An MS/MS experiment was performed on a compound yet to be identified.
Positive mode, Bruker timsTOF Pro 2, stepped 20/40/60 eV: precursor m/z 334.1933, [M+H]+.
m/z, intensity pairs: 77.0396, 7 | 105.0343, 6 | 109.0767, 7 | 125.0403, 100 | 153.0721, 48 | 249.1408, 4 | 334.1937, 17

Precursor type [M+H]+; M(neutral) = 334.1933 - 1.0073 = 333.1860 Da.
28 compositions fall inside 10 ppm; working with C18H24FN3O2 (+2.3 ppm; RDBE 8).
Given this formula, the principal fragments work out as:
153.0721 C9H10FO+, loss of C9H15N3O
125.0403 C7H6FO+, loss of C11H19N3O
The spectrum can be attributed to (2R,3S)-2-(1,5-dimethyl-1H-pyrazol-4-yl)-N-[(4-ethoxy-3-fluorophenyl)methyl]oxolan-3-amine, C18H24FN3O2, CCOc1ccc(CNC2CCOC2c2cnn(C)c2C)cc1F.
Note: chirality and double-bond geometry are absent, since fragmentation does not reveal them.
